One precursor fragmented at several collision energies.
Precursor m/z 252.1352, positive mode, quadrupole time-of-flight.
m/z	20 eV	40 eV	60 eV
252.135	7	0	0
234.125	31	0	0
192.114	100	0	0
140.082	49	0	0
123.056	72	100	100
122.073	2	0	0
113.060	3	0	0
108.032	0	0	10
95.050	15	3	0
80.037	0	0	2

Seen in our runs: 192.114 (C10H14N3O+) tops the low-energy scan, 123.056 (C6H7N2O+) tops the high-energy scan.
adduct: [M+H]+
formula: C12H17N3O3
smiles: CCc1cc(C(=O)NC2(CC(=O)O)CCC2)n[nH]1
